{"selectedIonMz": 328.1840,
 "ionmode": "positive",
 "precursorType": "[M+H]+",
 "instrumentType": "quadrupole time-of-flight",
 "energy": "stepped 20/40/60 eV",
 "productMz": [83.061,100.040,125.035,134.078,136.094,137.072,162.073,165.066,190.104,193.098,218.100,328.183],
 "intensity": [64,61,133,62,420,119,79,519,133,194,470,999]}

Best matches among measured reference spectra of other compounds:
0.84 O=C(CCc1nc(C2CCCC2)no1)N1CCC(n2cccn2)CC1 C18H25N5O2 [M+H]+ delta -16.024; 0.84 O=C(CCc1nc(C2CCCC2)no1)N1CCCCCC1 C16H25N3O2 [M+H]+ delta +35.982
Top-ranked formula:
C16H23F2N3O2
Note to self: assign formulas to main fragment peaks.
193.098 C10H13N2O2+; 190.104 C9H14F2NO+; 165.066 C8H9N2O2+; 136.094 C6H12F2N+; 125.035 C5H5N2O2+
Best-matching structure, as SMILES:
O=C(CCc1nc(C2CCCC2)no1)N1CCCCC1C(F)F
